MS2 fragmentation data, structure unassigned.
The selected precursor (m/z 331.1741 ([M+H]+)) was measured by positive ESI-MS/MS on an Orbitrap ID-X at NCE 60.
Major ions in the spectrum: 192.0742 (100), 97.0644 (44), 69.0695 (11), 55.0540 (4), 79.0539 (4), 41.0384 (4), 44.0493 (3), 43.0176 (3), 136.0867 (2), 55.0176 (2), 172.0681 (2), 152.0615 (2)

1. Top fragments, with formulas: 192.0742 C7H9F3N3+; 97.0644 C6H9O+; 69.0695 C5H9+
2. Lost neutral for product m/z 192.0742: C8H13NO
3. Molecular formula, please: C15H21F3N4O
4. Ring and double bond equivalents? 6
5. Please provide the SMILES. CN(Cc1nnc2n1CC(C(F)(F)F)CC2)C(=O)C1CC1(C)C
